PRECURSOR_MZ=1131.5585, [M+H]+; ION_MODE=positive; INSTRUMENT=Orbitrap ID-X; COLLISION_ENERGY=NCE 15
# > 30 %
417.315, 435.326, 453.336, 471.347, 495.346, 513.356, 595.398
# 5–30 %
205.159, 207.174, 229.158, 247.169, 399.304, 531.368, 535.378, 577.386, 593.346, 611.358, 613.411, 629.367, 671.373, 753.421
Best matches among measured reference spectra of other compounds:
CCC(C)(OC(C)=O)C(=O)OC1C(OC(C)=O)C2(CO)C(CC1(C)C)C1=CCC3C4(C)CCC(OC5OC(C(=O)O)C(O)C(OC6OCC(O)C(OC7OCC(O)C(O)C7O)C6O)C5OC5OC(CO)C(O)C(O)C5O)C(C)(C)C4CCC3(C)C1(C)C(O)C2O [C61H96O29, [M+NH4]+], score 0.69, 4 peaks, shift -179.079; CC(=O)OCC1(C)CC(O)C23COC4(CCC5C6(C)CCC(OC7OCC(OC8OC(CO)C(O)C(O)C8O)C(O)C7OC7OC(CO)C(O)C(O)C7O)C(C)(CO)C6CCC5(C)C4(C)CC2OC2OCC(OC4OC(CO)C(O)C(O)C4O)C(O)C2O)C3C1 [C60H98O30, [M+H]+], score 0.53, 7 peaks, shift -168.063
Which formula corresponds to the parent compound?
C55H86O24
Assign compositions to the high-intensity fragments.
595.398 C37H55O6+, 531.368 C32H51O6+, 513.356 C32H49O5+, 495.346 C32H47O4+, 471.347 C30H47O4+
What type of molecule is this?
Terpene glycosides
Which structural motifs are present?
carboxylic acid; ester; alcohol; glycoside
Propose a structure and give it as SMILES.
CC=C(C)C(=O)OC1C(O)C2(COC(C)=O)C(O)CC3(C)C(=CCC4C5(C)CCC(OC6OC(C(=O)O)C(OC7OC(CO)C(O)C(O)C7O)C(O)C6OC6OC(CO)C(O)C(O)C6O)C(C)(CO)C5CCC43C)C2CC1(C)C
Which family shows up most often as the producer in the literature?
Sapindaceae
